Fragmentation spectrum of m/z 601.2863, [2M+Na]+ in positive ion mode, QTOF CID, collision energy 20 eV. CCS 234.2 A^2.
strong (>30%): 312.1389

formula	C14H21F2NO3
precursor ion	C28H42F4N2NaO6+
